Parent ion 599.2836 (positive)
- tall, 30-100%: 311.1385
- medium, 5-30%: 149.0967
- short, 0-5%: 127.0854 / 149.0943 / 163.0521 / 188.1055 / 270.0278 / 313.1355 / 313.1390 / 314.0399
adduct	[2M+Na]+
formula	C16H20N2O3
groups	urea, benzene ring, furan
smiles	c1cc(OCC)ccc1C(C)NC(=O)NCc1ccco1
name	1-[1-(4-ethoxyphenyl)ethyl]-3-[(furan-2-yl)methyl]urea
instrument	Bruker timsTOF Pro 2
collision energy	60 eV
ccs	237.3
